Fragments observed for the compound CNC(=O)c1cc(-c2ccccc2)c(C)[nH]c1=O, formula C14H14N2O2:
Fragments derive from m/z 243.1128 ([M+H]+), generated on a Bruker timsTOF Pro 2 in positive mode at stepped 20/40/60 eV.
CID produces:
<mz>115.0551 127.0550 128.0627 129.0710 156.0814 212.0717 225.1026 243.1136</mz>
<RelativeIntensity>10 8 21 32 4 100 10 4</RelativeIntensity>
<label>"" "" "" "" "C11H10N+" "C13H10NO2+" "C14H13N2O+" "C14H15N2O2+"</label>
Collision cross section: 156.0
